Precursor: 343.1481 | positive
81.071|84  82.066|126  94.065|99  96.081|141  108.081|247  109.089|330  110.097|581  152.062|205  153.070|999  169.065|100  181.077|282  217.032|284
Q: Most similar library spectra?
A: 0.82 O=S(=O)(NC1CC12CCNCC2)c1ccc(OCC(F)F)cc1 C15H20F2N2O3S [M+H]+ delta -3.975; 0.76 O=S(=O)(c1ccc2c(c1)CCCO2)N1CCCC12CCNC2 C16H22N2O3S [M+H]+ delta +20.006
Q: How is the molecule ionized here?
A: [M+H]+
Q: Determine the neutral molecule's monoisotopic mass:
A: 342.1402
Q: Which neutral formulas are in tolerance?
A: C19H22N2O2S (+1.8 ppm), C12H25ClFN4O2P (+6.0 ppm), C10H22N4O9 (+6.3 ppm), C13H27ClN2O4S (+8.2 ppm); 65 CHNOPSFCl formulas within 10 ppm
Q: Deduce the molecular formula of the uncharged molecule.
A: C19H22N2O2S
Q: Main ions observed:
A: 217.032 C12H9O2S+, 153.070 C12H9+, 110.097 C7H12N+, 109.089 C7H11N+, 108.081 C7H10N+
Q: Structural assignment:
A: O=S(=O)(NC1CC12CCNCC2)c1ccc(-c2ccccc2)cc1
Q: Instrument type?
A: Bruker timsTOF Pro 2
Q: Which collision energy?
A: 40 eV
Q: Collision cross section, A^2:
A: 187.7
